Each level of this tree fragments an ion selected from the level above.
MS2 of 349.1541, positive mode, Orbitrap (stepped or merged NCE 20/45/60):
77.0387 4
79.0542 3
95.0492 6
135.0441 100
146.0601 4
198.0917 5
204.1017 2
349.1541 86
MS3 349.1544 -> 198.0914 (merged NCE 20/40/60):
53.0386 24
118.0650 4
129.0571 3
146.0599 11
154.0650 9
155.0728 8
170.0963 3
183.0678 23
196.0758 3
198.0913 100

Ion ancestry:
C21H21N2O3+ -(C8H9NO2)-> C13H12NO+
{"adduct": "[M+H]+", "formula": "C21H20N2O3", "smiles": "COc1ccccc1C(=O)N1CCC(Oc2cccc3cccnc23)C1"}
